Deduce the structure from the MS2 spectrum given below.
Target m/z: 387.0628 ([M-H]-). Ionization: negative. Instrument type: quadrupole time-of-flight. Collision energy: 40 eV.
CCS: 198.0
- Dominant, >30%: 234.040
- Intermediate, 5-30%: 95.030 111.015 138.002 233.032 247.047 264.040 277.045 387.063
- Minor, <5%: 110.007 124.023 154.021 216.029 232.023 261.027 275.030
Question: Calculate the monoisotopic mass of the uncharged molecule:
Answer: 388.0715
Question: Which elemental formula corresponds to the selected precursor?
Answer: C19H16FN2O2S2-
Question: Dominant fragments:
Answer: 277.045 C13H10FN2O2S-, 264.040 C12H12N2OS2-, 234.040 C12H9FNOS-, 233.032 C12H8FNOS-, 111.015 C5H5NS-
Question: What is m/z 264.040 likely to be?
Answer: C12H12N2OS2-
Question: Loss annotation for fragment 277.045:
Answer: C6H6S
Question: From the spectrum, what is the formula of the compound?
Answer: C19H17FN2O2S2
Question: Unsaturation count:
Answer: 12
Question: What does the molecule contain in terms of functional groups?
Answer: amide; benzene ring; thiophene; aryl fluoride
Question: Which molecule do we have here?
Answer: 5-(3-fluorobenzamido)-3-methyl-N-[2-(thiophen-2-yl)ethyl]thiophene-2-carboxamide
Question: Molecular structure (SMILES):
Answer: Cc1cc(NC(=O)c2cccc(F)c2)sc1C(=O)NCCc1cccs1
